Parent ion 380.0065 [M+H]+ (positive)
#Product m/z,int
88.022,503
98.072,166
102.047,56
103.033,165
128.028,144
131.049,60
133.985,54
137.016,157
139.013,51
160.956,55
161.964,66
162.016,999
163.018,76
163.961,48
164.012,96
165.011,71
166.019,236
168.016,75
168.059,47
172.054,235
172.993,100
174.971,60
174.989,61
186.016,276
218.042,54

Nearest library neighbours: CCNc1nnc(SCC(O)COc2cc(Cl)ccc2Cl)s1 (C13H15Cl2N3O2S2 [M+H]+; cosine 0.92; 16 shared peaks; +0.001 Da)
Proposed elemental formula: C13H15Cl2N3O2S2
Annotated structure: CCNc1nnc(SCC(O)COc2ccc(Cl)cc2Cl)s1
Which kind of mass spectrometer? Bruker timsTOF Pro 2
CE: 40 eV
Collision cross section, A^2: 187.8
